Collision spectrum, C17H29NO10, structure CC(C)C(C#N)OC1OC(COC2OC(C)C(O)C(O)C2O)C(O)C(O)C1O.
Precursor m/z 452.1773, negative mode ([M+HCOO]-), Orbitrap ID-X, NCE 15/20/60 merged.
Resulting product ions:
406.1695 [100], 307.1018 [87], 59.0135 [63], 71.0136 [35], 163.0612 [32], 44.9979 [29], 73.0292 [17], 85.0292 [16], 101.0243 [15], 452.1747 [14], 125.0243 [12], 103.0401 [12], 89.0243 [9], 83.0136 [7], 97.0293 [7], 113.0242 [6]
